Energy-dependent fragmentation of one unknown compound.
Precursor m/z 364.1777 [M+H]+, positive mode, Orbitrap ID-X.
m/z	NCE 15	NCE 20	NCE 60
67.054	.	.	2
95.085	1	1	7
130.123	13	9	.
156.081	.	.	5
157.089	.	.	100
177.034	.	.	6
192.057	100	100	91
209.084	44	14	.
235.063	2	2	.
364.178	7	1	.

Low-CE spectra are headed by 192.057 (C11H11ClN+); high-CE spectra are headed by 157.089 (C11H11N+).
Peak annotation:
209.084 C11H14ClN2+, 192.057 C11H11ClN+, 157.089 C11H11N+, 130.123 C7H16NO+
Based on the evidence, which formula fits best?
C19H26ClN3O2
Best-matching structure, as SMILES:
C(O)C1CCC(NC(=O)NCCc2cn(C)c3cc(Cl)ccc23)CC1
